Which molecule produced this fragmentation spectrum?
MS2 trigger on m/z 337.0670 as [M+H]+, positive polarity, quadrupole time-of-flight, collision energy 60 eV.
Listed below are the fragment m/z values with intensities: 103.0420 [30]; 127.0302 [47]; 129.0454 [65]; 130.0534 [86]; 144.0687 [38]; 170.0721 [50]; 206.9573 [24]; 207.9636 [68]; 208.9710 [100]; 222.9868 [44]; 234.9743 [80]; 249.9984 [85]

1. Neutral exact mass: 336.0586
2. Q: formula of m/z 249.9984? C10H9BrN3+
3. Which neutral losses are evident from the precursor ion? C4H9NO (morpholine) to 249.9984
4. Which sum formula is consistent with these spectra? C14H17BrN4O
5. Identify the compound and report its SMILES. Brc1cnc(NCCN2CCOCC2)c2ncccc12
